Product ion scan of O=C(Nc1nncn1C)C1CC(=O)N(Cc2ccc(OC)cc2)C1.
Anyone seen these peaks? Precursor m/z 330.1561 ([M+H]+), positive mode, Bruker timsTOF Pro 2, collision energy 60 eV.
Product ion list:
W (up to 5%): [78.0473 [C6H6+]; 91.0542 [C7H7+]]
M (5 to 30%): [77.0395 [C6H5+]; 106.0432 [C7H6O+]; 125.0463 [C4H5N4O+]]
S (over 30%): [121.0650 [C8H9O+]]
Ion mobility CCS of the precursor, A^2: 168.6
